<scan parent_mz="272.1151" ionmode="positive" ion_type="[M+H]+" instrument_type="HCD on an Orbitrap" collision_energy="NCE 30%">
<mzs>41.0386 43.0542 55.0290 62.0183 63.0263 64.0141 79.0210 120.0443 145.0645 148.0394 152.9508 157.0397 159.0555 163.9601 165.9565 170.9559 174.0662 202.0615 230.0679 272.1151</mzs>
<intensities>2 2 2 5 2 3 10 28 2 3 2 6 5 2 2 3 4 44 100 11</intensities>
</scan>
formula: C13H13N5O2
smiles: CCCOc1ccccc1-c1nc2[nH][nH]nc-2c(=O)n1
name: Zaprinast
